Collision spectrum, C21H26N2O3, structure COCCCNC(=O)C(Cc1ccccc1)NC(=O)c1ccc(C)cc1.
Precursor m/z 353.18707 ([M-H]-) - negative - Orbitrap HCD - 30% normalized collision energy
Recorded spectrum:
large (> 30 %) at m/z 218.11786 [C13H16NO2-], 134.06041 [C8H8NO-].
medium (5–30 %) at m/z 41.99797 [CNO-], 186.09155 [C12H12NO-], 131.04953 [C9H7O-].
